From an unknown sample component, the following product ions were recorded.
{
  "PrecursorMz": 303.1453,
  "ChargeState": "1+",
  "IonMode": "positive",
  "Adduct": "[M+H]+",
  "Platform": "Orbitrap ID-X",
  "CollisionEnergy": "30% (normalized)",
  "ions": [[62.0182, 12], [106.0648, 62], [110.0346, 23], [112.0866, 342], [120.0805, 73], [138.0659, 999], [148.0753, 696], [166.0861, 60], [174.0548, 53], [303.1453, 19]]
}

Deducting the [M+H]+ adduct from the precursor gives 303.1453 - 1.0073 = 302.1380 Da.
17 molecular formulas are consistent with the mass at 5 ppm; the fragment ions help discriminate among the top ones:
C15H18N4O3 +0.4 ppm, 99%
C10H19ClN8O +3.3 ppm, 99%
C12H19FN4O4 -3.3 ppm, 97%
C9H19N8O2P +3.9 ppm, 99%
Tie-break: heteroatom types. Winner C15H18N4O3 (+0.4 ppm, RDBE 9); runner-up C10H19ClN8O needs more element kinds.
Key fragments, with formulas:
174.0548 C10H8NO2+, loss of C5H11N3O
166.0861 C9H12NO2+, loss of C6H7N3O
148.0753 C9H10NO+, loss of C6H9N3O2
138.0659 C6H8N3O+, loss of C9H11NO2
120.0805 C8H10N+, loss of C7H9N3O3
112.0866 C5H10N3+, loss of C10H9NO3
106.0648 C7H8N+, loss of C8H11N3O3
Q: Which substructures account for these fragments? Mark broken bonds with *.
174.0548 *C(=O)CCc1cccc(NC(*)=O)c1
166.0861 *Nc1cccc(CCC(=O)O)c1
138.0659 *C(=O)Nc1ccn(CC)n1
120.0805 *CCc1cccc(N*)c1
Hence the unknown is CCn1ccc(NC(=O)Nc2cccc(CCC(=O)O)c2)n1, corresponding to C15H18N4O3.
